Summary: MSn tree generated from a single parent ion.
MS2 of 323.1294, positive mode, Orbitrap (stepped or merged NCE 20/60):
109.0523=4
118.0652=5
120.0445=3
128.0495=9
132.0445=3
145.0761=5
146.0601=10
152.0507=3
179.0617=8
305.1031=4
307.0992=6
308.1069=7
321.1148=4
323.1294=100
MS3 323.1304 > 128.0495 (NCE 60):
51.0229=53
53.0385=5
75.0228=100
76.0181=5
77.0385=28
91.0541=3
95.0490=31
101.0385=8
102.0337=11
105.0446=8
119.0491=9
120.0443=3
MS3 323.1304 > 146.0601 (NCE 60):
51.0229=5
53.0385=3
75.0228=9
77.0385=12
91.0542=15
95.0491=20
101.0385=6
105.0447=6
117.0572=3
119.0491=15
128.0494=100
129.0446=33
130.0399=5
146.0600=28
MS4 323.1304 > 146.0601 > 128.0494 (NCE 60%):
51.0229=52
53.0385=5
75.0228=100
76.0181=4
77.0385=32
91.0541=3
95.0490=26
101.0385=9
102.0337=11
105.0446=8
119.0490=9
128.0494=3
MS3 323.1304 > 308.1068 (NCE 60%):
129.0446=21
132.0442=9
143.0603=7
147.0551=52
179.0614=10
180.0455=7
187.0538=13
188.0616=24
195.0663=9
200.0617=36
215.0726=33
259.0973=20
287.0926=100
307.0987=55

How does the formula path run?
C18H16FN4O+ -(CH3)-> C17H13FN4O+
Which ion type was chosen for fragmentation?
[M+H]+
MolecularFormula:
C18H15FN4O
Best-matching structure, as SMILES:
Oc1ccc(Nc2nc(N3CCc4ccccc43)ncc2F)cc1
